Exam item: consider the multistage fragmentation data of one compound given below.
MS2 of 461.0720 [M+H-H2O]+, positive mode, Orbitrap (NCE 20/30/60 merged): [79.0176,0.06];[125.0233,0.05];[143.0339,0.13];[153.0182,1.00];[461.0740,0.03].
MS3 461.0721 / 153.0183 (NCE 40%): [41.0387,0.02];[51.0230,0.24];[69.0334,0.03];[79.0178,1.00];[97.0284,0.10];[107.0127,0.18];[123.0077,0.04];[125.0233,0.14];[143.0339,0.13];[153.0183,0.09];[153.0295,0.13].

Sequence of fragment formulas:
C21H17O12+, minus C14H12O8 gives C7H5O4+
Formula: C21H18O13
Class: Benzenoids > Benzene and substituted derivatives > Benzoic acids and derivatives
Name: 3,5-Di-O-galloylshikimic acid
Smiles: O=C(O)C1=CC(OC(=O)c2cc(O)c(O)c(O)c2)C(O)C(OC(=O)c2cc(O)c(O)c(O)c2)C1
Reported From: Castanopsis sieboldii, Castanopsis cuspidata
